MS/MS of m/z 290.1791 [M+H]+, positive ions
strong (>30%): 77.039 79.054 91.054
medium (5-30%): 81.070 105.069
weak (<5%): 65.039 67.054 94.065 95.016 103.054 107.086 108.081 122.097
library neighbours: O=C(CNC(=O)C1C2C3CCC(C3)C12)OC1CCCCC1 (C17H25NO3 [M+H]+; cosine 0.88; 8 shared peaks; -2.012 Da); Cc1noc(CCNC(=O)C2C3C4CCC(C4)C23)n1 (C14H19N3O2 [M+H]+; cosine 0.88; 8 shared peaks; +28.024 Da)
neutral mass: 289.1712
formula: C14H27NO3S
precursor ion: C14H28NO3S+
fragments: 91.054 C7H7+; 79.054 C6H7+; 77.039 C6H5+
groups: sulfone; tertiary amine
smiles: CCOC1CC(N(C)CCS(C)(=O)=O)C12CCCC2
name: 3-ethoxy-N-(2-methanesulfonylethyl)-N-methylspiro[3.4]octan-1-amine
instrument: Bruker timsTOF Pro 2
collision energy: 60 eV
ccs: 165.0
